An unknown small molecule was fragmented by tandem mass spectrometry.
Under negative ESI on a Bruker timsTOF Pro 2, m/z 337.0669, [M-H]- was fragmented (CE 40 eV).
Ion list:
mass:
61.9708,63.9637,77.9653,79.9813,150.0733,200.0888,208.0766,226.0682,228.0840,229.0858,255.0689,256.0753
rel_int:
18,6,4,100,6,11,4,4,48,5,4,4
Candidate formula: C15H15FN2O4S
Name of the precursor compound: N-(4-cyclopropyl-3-fluorophenyl)-2-methyl-5-sulfamoylfuran-3-carboxamide
SMILES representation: Cc1oc(S(N)(=O)=O)cc1C(=O)Nc1ccc(C2CC2)c(F)c1
